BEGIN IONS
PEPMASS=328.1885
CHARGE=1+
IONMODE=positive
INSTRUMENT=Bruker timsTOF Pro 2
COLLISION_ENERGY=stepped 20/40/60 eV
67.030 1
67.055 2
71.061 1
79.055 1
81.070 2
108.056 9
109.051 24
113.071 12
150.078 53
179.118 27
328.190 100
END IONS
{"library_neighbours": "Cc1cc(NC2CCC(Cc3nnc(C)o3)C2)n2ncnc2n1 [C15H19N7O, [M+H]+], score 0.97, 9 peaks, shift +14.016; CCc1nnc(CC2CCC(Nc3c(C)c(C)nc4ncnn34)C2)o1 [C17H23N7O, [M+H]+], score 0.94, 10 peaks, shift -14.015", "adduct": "[M+H]+", "candidate_formulas": "C16H21N7O (+1.4 ppm), C15H31ClFNOS (+4.1 ppm), C9H26N7O4P (+8.7 ppm), C15H28F3NOS (-9.6 ppm); 31 CHNOPSFCl formulas within 10 ppm", "formula": "C16H21N7O", "smiles": "CCc1nnc(CC2CCC(Nc3cc(C)nc4ncnn34)C2)o1"}
